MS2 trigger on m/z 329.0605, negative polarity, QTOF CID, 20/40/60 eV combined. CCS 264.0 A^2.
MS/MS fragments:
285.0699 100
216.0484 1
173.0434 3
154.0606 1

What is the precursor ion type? [M-H]-
Exact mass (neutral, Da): 330.0674
Molecular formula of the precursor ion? C16H13N2O4S-
Identify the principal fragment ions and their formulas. 285.0699 C15H13N2O2S-
What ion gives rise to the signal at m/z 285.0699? C15H13N2O2S-
Observed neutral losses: CO2 (carbon dioxide) to 285.0699
Formula: C16H14N2O4S
Unsaturation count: 11
What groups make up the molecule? carboxylic acid; amide; lactam; benzene ring; piperazine; thiophene
Putative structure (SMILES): O=C(O)c1ccc(C(=O)N2CCNC(=O)C2c2ccccc2)s1
Exam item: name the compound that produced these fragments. 5-(3-oxo-2-phenylpiperazine-1-carbonyl)thiophene-2-carboxylic acid
